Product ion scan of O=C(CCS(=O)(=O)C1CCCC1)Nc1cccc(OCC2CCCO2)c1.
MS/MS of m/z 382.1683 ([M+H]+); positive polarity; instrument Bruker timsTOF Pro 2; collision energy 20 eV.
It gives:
102.986 11 C3H3O2S+
117.038 4 C5H9OS+
120.996 100 C3H5O3S+
123.012 3 C3H7O3S+
164.071 9 C9H10NO2+
189.059 42 C8H13O3S+
194.119 29 C11H16NO2+
230.118 6 C14H16NO2+
248.129 78 C14H18NO3+
298.112 4 C14H20NO4S+
364.159 4 C19H26NO4S+
382.170 91 C19H28NO5S+
Ion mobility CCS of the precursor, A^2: 192.6
